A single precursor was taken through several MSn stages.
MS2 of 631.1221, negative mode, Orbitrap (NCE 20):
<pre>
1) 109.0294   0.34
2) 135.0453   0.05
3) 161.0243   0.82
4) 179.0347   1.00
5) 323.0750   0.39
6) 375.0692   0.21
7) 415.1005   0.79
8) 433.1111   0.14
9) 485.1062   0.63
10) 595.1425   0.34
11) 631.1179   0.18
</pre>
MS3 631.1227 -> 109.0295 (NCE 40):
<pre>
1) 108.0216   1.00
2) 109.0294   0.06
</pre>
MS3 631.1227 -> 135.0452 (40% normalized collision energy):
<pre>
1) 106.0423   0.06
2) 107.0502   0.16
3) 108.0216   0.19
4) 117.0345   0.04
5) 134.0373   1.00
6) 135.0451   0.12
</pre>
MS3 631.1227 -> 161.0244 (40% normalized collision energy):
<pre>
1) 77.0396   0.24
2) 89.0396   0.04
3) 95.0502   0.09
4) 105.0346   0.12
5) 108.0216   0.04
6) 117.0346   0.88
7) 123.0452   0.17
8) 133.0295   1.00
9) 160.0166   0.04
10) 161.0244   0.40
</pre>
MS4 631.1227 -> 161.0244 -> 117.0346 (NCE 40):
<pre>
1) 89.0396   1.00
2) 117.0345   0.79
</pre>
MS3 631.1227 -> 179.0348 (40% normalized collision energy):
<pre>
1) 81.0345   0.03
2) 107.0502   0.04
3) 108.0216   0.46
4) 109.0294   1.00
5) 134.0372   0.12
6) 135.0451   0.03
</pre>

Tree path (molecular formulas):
C30H28ClO13- -(C24H23ClO11)-> C6H5O2-
C30H28ClO13- -(C22H21ClO11)-> C8H7O2-
C30H28ClO13- -(C21H23ClO10)-> C9H5O3- -(CO2)-> C8H5O-
C30H28ClO13- -(C21H21ClO9)-> C9H7O4-
{"adduct": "[M+Cl]-", "formula": "C30H28O13", "smiles": "O=C1C=CC(O)(C=CC(=O)OCC2OC(Oc3ccc(O)cc3)C(O)C(OC(=O)C=CC3(O)C=CC(=O)C=C3)C2O)C=C1"}
